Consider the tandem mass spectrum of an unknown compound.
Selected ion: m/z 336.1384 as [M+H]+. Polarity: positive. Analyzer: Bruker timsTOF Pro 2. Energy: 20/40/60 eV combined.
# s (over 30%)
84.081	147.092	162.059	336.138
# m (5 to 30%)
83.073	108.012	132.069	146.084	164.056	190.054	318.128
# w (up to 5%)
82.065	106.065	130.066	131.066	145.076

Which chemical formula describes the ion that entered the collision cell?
C16H22N3O3S+
Interpreted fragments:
190.054 C7H12NO3S+; 162.059 C6H12NO2S+; 147.092 C9H11N2+; 146.084 C9H10N2+; 132.069 C8H8N2+; 108.012 C2H6NO2S+; 84.081 C5H10N+; 83.073 C5H9N+
Assign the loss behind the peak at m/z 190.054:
C9H10N2
What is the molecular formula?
C16H21N3O3S
Sum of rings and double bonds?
8
SMILES:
Cn1ccc2ccc(NC(=O)C3CCCN(S(C)(=O)=O)C3)cc21
